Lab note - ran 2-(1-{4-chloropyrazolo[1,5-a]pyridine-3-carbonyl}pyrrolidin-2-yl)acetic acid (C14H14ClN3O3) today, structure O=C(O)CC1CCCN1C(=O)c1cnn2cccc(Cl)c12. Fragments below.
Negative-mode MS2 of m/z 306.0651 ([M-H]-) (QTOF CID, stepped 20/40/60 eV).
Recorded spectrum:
115.029 (rel. 16.7),
128.072 (rel. 5.3),
151.007 (rel. 100.0),
157.028 (rel. 7.5),
226.100 (rel. 15.4),
262.076 (rel. 70.2),
306.066 (rel. 16.0)
